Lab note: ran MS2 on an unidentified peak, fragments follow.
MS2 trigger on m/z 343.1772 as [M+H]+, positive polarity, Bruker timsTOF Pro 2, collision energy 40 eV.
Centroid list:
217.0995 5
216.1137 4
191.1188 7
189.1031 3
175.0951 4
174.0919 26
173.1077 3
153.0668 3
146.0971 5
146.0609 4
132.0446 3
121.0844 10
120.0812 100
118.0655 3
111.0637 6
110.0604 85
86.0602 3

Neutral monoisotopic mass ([M+H]+): 343.1772 - 1.0073 = 342.1699 Da
Formula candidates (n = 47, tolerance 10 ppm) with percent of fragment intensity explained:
C11H22N10OS +0.1 ppm, 91%
C15H23FN4O4 -1.2 ppm, 91%
C18H22N4O3 +2.1 ppm, 91%
C16H27N2O4P -2.7 ppm, 91%
Rather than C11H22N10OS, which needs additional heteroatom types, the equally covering C18H22N4O3 is selected (+2.1 ppm, RDBE 10).
Proposed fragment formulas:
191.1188 C11H15N2O+, loss of C7H8N2O2
174.0919 C11H12NO+, loss of C7H11N3O2
146.0971 C10H12N+, loss of C8H11N3O3
120.0812 C8H10N+, loss of C10H13N3O3
110.0604 C6H8NO+, loss of C12H15N3O2
It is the C18H22N4O3 compound drawn as Cc1ccc(N2CCC(NC(=O)NCc3nc(C)c(C)o3)C2=O)cc1.
